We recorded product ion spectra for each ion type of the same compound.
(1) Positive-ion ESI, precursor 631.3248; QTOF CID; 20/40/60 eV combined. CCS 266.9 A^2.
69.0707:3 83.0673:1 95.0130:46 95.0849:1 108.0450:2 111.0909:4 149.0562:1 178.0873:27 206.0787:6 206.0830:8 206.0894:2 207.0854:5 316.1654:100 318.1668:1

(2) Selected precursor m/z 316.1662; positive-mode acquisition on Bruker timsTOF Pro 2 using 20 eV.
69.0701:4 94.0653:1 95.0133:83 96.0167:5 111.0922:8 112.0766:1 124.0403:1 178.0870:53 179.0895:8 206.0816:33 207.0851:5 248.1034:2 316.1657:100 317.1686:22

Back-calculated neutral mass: 315.1588 from 631.3248 as [2M+H]+, 315.1589 from 316.1662 as [M+H]+.
Question: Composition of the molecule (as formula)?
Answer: C17H21N3O3
Question: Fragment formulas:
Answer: from the [2M+H]+ precursor, 316.1654 C17H22N3O3+; 178.0873 C10H12NO2+; 111.0909 C6H11N2+; 95.0130 C5H3O2+
Question: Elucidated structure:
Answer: CC(c1noc(C2CCN(C(=O)c3ccoc3)CC2)n1)C1CC1
